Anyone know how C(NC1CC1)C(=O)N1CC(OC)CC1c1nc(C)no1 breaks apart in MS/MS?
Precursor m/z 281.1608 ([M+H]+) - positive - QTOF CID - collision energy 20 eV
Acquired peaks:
70.066, Intensität 9
98.061, Intensität 5
100.076, Intensität 75
140.108, Intensität 2
169.135, Intensität 12
182.093, Intensität 4
184.109, Intensität 56
196.109, Intensität 7
197.129, Intensität 34
224.104, Intensität 6
224.140, Intensität 4
281.161, Intensität 100
Ion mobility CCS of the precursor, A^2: 169.0
